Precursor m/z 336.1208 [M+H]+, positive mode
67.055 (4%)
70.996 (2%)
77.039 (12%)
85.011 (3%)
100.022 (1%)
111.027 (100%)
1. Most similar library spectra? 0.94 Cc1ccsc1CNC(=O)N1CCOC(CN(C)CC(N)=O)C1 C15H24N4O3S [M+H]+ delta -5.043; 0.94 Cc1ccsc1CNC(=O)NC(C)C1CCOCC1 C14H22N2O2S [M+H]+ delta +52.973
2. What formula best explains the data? C16H21N3OS2
3. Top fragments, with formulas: 111.027 C6H7S+
4. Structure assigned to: N-[3-(4-methyl-1,3-thiazol-2-yl)-1-[(3-methylthiophen-2-yl)methyl]pyrrolidin-3-yl]acetamide
5. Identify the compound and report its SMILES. CC(=O)NC1(c2nc(C)cs2)CCN(Cc2sccc2C)C1
6. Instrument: Bruker timsTOF Pro 2
7. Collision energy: 60 eV
8. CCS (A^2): 178.1
